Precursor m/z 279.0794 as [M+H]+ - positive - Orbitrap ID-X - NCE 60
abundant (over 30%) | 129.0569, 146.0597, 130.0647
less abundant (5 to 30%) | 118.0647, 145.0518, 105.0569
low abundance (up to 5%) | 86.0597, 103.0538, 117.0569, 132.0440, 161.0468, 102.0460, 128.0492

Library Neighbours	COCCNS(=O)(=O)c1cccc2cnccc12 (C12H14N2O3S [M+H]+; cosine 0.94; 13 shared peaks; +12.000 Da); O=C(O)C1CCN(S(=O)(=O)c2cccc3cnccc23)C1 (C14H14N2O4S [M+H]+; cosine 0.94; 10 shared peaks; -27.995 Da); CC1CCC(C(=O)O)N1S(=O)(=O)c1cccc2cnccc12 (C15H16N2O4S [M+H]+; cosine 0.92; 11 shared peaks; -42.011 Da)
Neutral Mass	278.0725
Candidate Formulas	C13H14N2O3S (-1.4 ppm), C7H13F3N2O6 (-1.6 ppm), C13H17ClF2S (+4.9 ppm); 25 CHNOPSFCl formulas within 5 ppm
Formula	C13H14N2O3S
Fragments	130.0647 C9H8N+, 129.0569 C9H7N+, 86.0597 C4H8NO+
Smiles	O=S(=O)(c1cccc2cnccc12)N1CCOCC1
Name	5-(morpholine-4-sulfonyl)isoquinoline
